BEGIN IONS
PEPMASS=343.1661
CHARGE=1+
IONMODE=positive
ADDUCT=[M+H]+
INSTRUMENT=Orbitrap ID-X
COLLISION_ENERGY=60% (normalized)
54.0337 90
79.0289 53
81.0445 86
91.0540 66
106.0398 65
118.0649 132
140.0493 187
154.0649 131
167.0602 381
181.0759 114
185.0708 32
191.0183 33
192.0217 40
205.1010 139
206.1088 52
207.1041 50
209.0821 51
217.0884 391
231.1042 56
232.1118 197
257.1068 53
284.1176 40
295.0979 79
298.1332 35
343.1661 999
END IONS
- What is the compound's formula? C20H18N6
- Name: 8-amino-2,3-bis(4-methylphenyl)pyrazino[2,3-d]pyridazin-5-ylamine
- SMILES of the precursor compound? Cc1ccc(-c2nc3c(N)nnc(N)c3nc2-c2ccc(C)cc2)cc1
